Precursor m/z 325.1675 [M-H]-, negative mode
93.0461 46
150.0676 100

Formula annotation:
C18H22N4O2
Exercise: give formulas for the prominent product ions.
150.0676 C7H8N3O-, 93.0461 C5H5N2-
Connectivity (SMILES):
c1cncc(NC(=O)CNC(=O)NC(C)c2cc(C)cc(C)c2)c1
Instrument:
Bruker timsTOF Pro 2
Which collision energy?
40 eV
CCS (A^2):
183.8
